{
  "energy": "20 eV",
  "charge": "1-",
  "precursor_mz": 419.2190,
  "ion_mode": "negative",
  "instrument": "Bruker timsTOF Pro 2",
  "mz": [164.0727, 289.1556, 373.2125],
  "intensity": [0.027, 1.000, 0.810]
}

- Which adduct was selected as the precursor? [M+HCOO]-
- Monoisotopic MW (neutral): 374.2206
- The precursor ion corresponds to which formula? C22H31N2O6-
- Fragment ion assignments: 373.2125 C21H29N2O4-, 289.1556 C16H21N2O3-
- Deduce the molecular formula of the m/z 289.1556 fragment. C16H21N2O3-
- Neutral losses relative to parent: CH2O2 (formic acid from the adduct) to 373.2125
- Which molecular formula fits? C21H30N2O4
- What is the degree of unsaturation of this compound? 8
- What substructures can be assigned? amide; alcohol; benzene ring; piperidine
- Predicted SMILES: c1cc(C(=O)N2CCC(NC(=O)CC3(O)CCCC3)CC2)ccc1OCC
